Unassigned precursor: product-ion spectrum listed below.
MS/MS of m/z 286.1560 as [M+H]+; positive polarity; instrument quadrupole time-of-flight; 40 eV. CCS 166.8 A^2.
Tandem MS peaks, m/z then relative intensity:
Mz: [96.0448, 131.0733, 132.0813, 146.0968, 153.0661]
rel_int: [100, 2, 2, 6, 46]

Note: [M+H]+ assumed; M = 286.1560 - 1.0073 = 285.1487 Da.
There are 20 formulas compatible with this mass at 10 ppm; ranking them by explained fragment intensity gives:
C13H20FN3O3 -0.5 ppm, 100%
C16H19N3O2 +3.5 ppm, 100%
C13H23N3O2S -8.3 ppm, 100%
Rather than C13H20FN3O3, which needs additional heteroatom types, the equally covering C16H19N3O2 is selected (+3.5 ppm, RDBE 9).
Breaking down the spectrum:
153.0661 C7H9N2O2+, loss of C9H11N
146.0968 C10H12N+, loss of C6H8N2O2
Substructure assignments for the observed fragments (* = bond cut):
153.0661 *Cc1cn(C)c(=O)n(C)c1=O
146.0968 *CN1CC(C)c2ccccc21
All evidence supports C16H19N3O2 with the connectivity CC1CN(Cc2cn(C)c(=O)n(C)c2=O)c2ccccc21.
